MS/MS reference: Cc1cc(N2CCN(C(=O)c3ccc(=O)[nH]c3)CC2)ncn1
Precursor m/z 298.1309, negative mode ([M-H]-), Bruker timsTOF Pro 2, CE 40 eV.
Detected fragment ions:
298.1304=100 <C15H16N5O2->
108.0556=80 <C5H6N3->
177.1157=46 <C9H13N4->
94.0289=19 <C5H4NO->
163.0475=17
93.0216=16
136.0398=15 <C7H6NO2->
CCS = 194.2
